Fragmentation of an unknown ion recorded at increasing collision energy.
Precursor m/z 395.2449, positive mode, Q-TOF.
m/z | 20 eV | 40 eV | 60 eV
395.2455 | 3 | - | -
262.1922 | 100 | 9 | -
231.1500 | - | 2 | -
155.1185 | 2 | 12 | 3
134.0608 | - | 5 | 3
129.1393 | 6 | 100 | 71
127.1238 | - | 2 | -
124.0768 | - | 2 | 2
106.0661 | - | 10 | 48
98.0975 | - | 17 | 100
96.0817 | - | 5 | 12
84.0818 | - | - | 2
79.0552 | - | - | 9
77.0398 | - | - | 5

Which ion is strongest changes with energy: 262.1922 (C15H24N3O+) at the low end, 98.0975 (C6H12N+) at the high end.
Precursor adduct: [M+H]+. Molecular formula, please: C23H30N4O2. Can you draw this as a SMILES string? CN(CC1CCCN(C(=O)c2[nH]ccc2C2CC2)C1)C(=O)c1[nH]ccc1C1CC1.
